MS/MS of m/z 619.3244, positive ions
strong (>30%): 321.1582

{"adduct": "[2M+Na]+", "formula": "C18H22N2O2", "instrument": "Bruker timsTOF Pro 2", "collision_energy": "20/40/60 eV combined", "ccs": "247.2"}
